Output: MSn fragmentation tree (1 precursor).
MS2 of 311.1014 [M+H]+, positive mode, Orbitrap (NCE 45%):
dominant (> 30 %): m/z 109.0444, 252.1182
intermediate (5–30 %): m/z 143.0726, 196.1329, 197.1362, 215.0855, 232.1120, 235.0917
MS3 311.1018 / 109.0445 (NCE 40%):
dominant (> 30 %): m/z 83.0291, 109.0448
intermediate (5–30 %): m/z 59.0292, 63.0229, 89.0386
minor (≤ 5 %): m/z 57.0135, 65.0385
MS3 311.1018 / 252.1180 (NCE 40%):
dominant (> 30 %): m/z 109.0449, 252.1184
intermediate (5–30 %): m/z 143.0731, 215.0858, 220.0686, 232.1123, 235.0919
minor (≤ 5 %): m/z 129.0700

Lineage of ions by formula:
C18H16FN2S+, minus C11H10N2S gives C7H6F+
C18H16FN2S+, minus CHNS gives C17H15FN+
Question: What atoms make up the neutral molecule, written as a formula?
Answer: C18H15FN2S
Question: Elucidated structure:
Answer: Fc1ccc(C2NC(=S)NC3=C2CCc2ccccc23)cc1
